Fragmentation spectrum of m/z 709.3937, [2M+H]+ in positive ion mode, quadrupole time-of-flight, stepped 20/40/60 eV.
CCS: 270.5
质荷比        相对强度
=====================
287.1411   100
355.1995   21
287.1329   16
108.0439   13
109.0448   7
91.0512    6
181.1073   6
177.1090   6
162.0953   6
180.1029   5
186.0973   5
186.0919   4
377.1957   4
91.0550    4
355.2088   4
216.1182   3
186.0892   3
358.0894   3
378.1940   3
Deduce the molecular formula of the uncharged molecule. C21H26N2O3
List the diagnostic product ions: 91.0550 = benzyl/tropylium
Molecular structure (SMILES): CC(OCc1ccccc1)C(=O)NCc1cccnc1OC1CCCC1
